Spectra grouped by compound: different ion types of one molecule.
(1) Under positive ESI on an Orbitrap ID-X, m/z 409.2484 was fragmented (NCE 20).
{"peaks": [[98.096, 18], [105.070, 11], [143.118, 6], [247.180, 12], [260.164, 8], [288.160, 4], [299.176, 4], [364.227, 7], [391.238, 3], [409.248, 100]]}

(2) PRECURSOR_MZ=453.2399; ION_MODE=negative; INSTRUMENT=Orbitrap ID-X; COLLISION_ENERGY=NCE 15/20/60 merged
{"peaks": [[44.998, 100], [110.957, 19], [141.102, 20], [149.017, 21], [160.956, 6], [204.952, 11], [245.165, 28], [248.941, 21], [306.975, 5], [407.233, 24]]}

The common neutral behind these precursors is 408.2411 from 409.2484 as [M+H]+, 408.2417 from 453.2399 as [M+HCOO]-.
1. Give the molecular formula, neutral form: C25H32N2O3
2. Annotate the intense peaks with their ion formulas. from the [M+H]+ precursor, 260.164 C16H22NO2+; 247.180 C15H23N2O+; 143.118 C7H15N2O+; 105.070 C8H9+; 98.096 C6H12N+
3. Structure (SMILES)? COc1ccc(CCC(=O)N2CCCC(C)(C(=O)NCc3ccccc3C)C2)cc1
4. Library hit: 1-[3-(4-METHOXYPHENYL)PROPANOYL]-3-METHYL-N-[(2-METHYLPHENYL)METHYL]PIPERIDINE-3-CARBOXAMIDE
